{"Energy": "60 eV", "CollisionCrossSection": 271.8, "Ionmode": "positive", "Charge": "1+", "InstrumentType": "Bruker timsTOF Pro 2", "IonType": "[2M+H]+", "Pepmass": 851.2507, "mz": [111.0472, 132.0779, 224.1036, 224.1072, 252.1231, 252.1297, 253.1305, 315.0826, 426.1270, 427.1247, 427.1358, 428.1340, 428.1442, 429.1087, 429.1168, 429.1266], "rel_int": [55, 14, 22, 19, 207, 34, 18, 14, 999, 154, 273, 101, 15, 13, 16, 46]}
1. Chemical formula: C22H20FN3O3S
2. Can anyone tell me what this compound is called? N-(2-fluorophenyl)-3-[2-(pyridin-3-yl)pyrrolidine-1-carbonyl]benzene-1-sulfonamide
3. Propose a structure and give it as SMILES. O=C(c1cccc(S(=O)(=O)Nc2ccccc2F)c1)N1CCCC1c1cccnc1
